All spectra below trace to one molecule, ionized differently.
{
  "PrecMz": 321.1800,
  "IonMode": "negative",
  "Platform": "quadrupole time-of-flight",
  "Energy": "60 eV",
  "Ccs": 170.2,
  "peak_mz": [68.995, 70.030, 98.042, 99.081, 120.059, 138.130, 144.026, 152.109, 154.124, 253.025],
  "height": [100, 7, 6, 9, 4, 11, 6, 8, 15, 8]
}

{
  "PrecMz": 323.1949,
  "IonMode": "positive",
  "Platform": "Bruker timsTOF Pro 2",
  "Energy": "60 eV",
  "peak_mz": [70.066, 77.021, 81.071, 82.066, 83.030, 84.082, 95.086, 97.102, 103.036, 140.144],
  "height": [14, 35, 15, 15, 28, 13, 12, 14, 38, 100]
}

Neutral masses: 322.1873 from 321.1800 as [M-H]-, 322.1876 from 323.1949 as [M+H]+.
Elemental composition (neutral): C15H25F3N2O2
Major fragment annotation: from the [M-H]- precursor, 154.124 C9H16NO-; 138.130 C9H16N-; 99.081 C6H11O-; 70.030 C3H4NO-; 68.995 CF3-
Inferred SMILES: CC(C)(C)C1CCN(C(=O)NC(C2CC2)C(F)(F)F)CC1O
